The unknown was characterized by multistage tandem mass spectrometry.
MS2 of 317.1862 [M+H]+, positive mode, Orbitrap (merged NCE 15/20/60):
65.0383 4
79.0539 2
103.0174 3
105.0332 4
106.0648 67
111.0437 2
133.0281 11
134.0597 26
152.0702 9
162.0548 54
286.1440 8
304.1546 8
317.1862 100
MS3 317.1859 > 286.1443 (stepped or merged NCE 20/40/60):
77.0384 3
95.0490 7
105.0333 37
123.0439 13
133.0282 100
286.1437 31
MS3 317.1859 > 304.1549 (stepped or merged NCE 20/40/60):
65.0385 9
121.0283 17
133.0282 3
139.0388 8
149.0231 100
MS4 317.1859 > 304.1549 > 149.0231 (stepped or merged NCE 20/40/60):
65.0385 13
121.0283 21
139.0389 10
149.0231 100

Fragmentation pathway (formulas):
C18H25N2O3+ -(CH5N)-> C17H20NO3+
formula: C18H24N2O3
smiles: CNC(=O)c1cccc(C(=O)N2CCC(C3CCOCC3)C2)c1
